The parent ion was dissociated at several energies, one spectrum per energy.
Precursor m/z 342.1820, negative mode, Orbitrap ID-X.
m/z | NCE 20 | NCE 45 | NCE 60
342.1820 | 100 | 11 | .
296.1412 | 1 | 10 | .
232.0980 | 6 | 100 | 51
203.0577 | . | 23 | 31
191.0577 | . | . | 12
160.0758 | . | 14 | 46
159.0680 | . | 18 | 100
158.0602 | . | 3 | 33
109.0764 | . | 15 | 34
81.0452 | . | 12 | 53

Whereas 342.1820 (C19H24N3O3-) is the most intense fragment under gentle conditions, 159.0680 (C10H9NO-) prevails under harsh ones.
adduct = [M-H]-
fragments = 232.0980 C13H14NO3-, 203.0577 C11H9NO3-, 191.0577 C10H9NO3-, 160.0758 C10H10NO-, 159.0680 C10H9NO-, 158.0602 C10H8NO-, 109.0764 C6H9N2-, 81.0452 C4H5N2-
formula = C19H25N3O3
smiles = CCn1ncc(C2C(C(=O)OCC)=C(C)NC3=C2C(=O)CCC3)c1C
